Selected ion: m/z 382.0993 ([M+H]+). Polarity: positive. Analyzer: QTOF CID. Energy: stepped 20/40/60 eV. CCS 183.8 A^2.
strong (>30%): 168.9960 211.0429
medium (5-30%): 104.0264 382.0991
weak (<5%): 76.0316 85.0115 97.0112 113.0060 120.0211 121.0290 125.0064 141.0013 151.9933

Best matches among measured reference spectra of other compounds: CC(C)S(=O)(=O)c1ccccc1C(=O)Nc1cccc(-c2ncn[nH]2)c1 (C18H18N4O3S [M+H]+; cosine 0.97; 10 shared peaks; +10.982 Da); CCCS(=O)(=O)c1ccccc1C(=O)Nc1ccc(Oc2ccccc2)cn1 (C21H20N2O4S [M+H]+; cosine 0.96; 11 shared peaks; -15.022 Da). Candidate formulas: C17H18Cl2FN5 (-0.8 ppm), C17H20ClN3O3S (+1.7 ppm), C20H16ClF4N (+3.4 ppm), C14H21ClF5NOS (-8.5 ppm); 154 CHNOPSFCl formulas within 10 ppm. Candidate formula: C17H20ClN3O3S. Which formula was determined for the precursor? C17H21ClN3O3S+. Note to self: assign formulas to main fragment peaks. 211.0429 C10H11O3S+, 168.9960 C7H5O3S+, 97.0112 C5H5S+. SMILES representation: CCCS(=O)(=O)c1ccccc1C(=O)N1CCC(n2cc(Cl)cn2)C1.
